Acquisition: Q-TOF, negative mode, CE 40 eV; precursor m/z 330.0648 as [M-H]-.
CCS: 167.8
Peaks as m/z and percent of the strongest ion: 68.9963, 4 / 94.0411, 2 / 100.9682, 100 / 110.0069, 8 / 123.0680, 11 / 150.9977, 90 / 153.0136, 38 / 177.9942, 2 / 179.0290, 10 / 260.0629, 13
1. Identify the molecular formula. C12H12F3N5OS
2. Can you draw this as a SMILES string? O=C(NCCCc1nc[nH]n1)c1cccnc1SC(F)(F)F
3. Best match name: N-[3-(1H-1,2,4-triazol-3-yl)propyl]-2-[(trifluoromethyl)sulfanyl]pyridine-3-carboxamide
